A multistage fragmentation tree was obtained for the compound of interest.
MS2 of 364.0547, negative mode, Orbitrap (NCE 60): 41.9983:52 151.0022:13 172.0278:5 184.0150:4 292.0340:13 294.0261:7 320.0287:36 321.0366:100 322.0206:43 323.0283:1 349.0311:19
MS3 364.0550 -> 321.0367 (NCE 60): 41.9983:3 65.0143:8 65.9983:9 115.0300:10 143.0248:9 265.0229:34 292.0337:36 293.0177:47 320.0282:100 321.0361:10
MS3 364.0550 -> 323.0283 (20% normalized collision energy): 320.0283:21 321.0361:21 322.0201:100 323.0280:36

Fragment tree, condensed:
C19H11FN3O2S- -(C2H3N)-> C17H8FN2O2S-
- Ion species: [M-H]-
- Which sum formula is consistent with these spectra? C19H12FN3O2S
- Resolved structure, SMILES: c1ccc(F)c2cc(C3=NN=C(C)Cc4cc5[nH]c(=O)oc5cc43)sc12
- Proposed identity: Afizagabar
